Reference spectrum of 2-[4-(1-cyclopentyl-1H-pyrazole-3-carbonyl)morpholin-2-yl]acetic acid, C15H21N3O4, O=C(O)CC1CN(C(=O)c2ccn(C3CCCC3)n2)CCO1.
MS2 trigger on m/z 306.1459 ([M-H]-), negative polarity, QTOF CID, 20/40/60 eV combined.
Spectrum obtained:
- 67.0300: 0.02
- 135.0931: 0.59
- 179.0829: 1.00
- 222.1249: 0.09
- 306.1457: 0.83
Collision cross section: 172.2
